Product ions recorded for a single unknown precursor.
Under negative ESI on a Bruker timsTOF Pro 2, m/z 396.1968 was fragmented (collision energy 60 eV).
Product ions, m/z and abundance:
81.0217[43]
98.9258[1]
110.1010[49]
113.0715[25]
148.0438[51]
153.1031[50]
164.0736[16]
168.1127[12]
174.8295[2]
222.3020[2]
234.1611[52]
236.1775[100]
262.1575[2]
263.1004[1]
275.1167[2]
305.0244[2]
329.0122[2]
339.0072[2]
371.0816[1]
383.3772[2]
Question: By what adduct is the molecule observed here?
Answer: [M-H]-
Question: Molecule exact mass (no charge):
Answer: 397.2035
Question: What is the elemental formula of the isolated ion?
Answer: C19H30N3O4S-
Question: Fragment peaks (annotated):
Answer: 164.0736 C6H14NO2S-, 153.1031 C8H13N2O-, 148.0438 C5H10NO2S-, 113.0715 C5H9N2O-, 81.0217 C4H3NO-
Question: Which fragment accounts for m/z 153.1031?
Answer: C8H13N2O-
Question: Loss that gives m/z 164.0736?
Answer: C13H16N2O2
Question: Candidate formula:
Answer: C19H31N3O4S
Question: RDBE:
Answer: 6
Question: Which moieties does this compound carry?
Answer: amide; sulfonamide; pyrrolidine
Question: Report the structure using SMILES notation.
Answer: O=C(C1CCCN1C(=O)C1CCCC1)N1CC(S(=O)(=O)NC2CCCC2)C1
